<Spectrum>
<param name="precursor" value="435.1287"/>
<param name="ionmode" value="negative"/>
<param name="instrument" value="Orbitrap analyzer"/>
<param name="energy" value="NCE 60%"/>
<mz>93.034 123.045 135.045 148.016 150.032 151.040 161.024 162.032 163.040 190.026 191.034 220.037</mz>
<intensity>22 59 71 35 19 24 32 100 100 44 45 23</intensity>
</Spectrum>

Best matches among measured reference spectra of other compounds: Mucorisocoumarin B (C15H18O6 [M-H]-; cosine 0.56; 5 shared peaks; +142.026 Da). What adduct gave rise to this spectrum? [M-H]-. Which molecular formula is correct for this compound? C21H24O10. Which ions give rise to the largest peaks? 191.034 C10H7O4-; 190.026 C10H6O4-; 163.040 C9H7O3-; 162.032 C9H6O3-; 161.024 C9H5O3-; 148.016 C8H4O3-; 135.045 C8H7O2-; 123.045 C7H7O2-. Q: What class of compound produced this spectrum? Linear 1,3-diarylpropanoids / Chalcones and dihydrochalcones. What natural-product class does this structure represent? Shikimates and Phenylpropanoids > Flavonoids > Chalcones. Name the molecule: Coatlin A. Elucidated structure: O=C(c1ccc(O)c(C2OC(CO)C(O)C(O)C2O)c1O)C(O)Cc1ccc(O)cc1. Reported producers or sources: Pterocarpus marsupium, Crotalaria trichotoma.
